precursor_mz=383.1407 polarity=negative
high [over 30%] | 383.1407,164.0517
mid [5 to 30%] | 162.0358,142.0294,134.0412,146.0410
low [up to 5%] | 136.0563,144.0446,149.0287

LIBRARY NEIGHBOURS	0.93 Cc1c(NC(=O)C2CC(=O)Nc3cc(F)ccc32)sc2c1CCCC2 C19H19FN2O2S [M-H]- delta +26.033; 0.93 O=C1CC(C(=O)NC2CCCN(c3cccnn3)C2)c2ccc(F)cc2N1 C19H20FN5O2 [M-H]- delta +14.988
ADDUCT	[M-H]-
FORMULA	C21H21FN2O4
FRAGMENTS	164.0517 C9H7FNO-; 162.0358 C9H5FNO-; 146.0410 C9H5FN-; 142.0294 C9H4NO-; 134.0412 C8H5FN-
RDBE	12
NAME	4-{[3-(6-fluoro-2-oxo-1,2,3,4-tetrahydroquinolin-1-yl)-N-methylpropanamido]methyl}benzoic acid
SMILES	CN(Cc1ccc(C(=O)O)cc1)C(=O)CCN1C(=O)CCc2cc(F)ccc21
INSTRUMENT	Bruker timsTOF Pro 2
COLLISION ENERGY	stepped 20/40/60 eV
CCS	198.1
